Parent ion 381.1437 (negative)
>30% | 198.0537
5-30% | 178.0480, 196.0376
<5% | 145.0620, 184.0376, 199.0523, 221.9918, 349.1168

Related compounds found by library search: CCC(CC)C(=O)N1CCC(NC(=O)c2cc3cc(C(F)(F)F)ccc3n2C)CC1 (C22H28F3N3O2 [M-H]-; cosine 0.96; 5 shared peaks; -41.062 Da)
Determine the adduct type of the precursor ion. [M-H]-
Elemental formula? C19H21F3N2O3
Label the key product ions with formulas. 198.0537 C10H7F3N-, 196.0376 C10H5F3N-
Does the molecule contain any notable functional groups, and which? carboxylic acid; amide; benzene ring; indole; piperidine; trifluoromethyl
Name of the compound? 3-{1-[1-methyl-5-(trifluoromethyl)-1H-indole-2-carbonyl]piperidin-2-yl}propanoic acid
What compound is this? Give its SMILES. Cn1c(C(=O)N2CCCCC2CCC(=O)O)cc2cc(C(F)(F)F)ccc21
Which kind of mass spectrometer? Bruker timsTOF Pro 2
Which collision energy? 40 eV
Collision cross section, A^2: 198.2
